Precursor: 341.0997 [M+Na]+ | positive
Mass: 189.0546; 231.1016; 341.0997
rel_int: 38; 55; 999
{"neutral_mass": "318.1103", "formula": "C17H18O6", "fragments": "231.1016 C14H15O3+; 189.0546 C11H9O3+", "class": "Phenylpropanoids and polyketides / Coumarins and derivatives", "np_class": "Shikimates and Phenylpropanoids / Coumarins / Simple coumarins", "name": "Hainanmurpanin", "smiles": "COc1ccc2ccc(=O)oc2c1C(OC(C)=O)C(=O)C(C)C", "main_genus": "Murraya", "instrument": "Orbitrap ID-X", "collision_energy": "20% (normalized)"}
